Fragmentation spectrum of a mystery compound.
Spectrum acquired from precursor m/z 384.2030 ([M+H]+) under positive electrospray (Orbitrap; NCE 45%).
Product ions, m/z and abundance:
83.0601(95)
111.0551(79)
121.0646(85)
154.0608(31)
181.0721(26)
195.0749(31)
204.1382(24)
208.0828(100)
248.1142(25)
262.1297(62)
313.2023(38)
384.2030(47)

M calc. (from [M+H]+): 384.2030 - 1.0073 = 383.1957 Da
26 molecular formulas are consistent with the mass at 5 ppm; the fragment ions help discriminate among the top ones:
C20H25N5O3 0.0 ppm, 100%
C16H29F3N3O2P +2.0 ppm, 92%
C15H26ClN9O +2.2 ppm, 94%
C14H26N9O2P +2.7 ppm, 100%
C17H26FN5O4 -3.0 ppm, 100%
Fragment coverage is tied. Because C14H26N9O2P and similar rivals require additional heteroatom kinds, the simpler C20H25N5O3 is chosen (0.0 ppm; RDBE 11).
Explained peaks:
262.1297 C12H16N5O2+, loss of C8H10O
208.0828 C8H10N5O2+, loss of C12H16O
195.0749 C7H9N5O2+, loss of C13H17O
181.0721 C7H9N4O2+, loss of C13H17NO
121.0646 C8H9O+, loss of C12H17N5O2
These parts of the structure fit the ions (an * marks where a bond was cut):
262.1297 *C1CCN(c2nc3c(c(=O)[nH]c(=O)n3C)n2C)CC1
195.0749 *N(*)c1nc2c(c(=O)[nH]c(=O)n2C)n1C
181.0721 *c1nc2c(c(=O)[nH]c(=O)n2C)n1C
121.0646 *Cc1ccccc1OC
Identified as COc1ccccc1CC1CCN(c2nc3c(c(=O)[nH]c(=O)n3C)n2C)CC1 (molecular formula C20H25N5O3).
